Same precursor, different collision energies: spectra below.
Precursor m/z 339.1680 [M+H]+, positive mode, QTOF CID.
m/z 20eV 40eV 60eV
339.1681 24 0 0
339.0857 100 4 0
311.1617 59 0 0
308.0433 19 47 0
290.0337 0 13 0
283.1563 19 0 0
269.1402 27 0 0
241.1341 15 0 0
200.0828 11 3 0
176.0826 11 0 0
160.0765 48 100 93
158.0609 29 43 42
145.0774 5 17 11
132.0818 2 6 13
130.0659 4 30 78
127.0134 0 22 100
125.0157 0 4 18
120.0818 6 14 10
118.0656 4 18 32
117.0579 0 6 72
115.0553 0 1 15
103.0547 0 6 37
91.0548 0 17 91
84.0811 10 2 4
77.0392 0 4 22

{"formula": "C16H18N8O", "smiles": "Cc1cccc(-n2cc(C(=O)N3CCCC(c4nnn[nH]4)C3)nn2)c1"}
